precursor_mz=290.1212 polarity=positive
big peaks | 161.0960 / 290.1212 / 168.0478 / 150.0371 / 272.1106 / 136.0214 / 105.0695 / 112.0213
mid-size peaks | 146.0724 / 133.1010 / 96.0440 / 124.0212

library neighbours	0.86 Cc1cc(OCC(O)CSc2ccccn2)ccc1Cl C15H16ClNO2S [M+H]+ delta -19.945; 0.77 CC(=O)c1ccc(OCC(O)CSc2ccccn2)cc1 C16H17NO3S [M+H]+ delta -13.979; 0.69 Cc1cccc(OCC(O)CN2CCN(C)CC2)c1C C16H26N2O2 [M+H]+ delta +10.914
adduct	[M+H]+
formula	C16H19NO2S
smiles	Cc1cccc(C)c1OCC(O)CSc1ccccn1
instrument	Orbitrap ID-X
collision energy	merged NCE 20/30/60
